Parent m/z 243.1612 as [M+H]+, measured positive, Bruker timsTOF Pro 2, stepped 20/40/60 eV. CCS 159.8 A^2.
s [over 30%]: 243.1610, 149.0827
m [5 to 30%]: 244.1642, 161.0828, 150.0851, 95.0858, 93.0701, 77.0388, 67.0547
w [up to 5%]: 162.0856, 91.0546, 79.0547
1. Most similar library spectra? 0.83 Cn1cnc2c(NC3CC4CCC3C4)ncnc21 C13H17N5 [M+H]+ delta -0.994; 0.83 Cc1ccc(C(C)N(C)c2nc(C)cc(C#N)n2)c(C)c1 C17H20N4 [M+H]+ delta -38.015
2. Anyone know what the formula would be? C14H18N4
3. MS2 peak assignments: 161.0828 C8H9N4+, 149.0827 C7H9N4+, 95.0858 C7H11+, 93.0701 C7H9+, 91.0546 C7H7+, 77.0388 C6H5+, 67.0547 C5H7+
4. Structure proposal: Cc1nnc(NCC2CC=CCC2)c(C#N)c1C
